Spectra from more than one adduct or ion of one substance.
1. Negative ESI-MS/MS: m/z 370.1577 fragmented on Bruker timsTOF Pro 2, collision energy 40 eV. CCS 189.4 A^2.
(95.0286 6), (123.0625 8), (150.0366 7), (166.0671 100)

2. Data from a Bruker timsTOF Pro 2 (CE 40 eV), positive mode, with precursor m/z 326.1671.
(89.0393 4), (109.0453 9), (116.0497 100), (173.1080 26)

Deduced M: 325.1595 from 370.1577 as [M+HCOO]-; 325.1598 from 326.1671 as [M+H]+.
{"formula": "C19H20FN3O", "fragments": "from the [M+H]+ precursor, 116.0497 C8H6N+; 109.0453 C7H6F+", "smiles": "CCN(CC(=O)NCc1ccc(F)cc1)Cc1cccc(C#N)c1"}
